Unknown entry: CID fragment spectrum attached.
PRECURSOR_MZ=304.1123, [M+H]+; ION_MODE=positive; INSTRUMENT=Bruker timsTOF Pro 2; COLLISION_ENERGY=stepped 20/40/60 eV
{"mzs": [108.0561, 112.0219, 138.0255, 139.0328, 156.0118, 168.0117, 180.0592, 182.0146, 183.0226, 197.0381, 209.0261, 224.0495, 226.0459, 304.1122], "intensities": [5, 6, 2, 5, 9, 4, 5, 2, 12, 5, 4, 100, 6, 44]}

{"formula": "C15H17N3O2S", "smiles": "Cc1nc(-c2cnn(C)c2)sc1C(=O)OC1(C2CC2)CC1"}
